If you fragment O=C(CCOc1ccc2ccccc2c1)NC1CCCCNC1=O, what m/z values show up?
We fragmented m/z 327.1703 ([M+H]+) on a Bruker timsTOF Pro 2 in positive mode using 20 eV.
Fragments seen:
- high (over 30%): 129.1032 [C6H13N2O+]
- mid (5 to 30%): 84.0813 [C5H10N+]	183.1138 [C9H15N2O2+]	199.0761 [C13H11O2+]	309.1618 [C19H21N2O2+]	327.1712 [C19H23N2O3+]
- low (up to 5%): 157.0654 [C11H9O+]	165.1022 [C9H13N2O+]
Ion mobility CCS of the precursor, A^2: 179.4
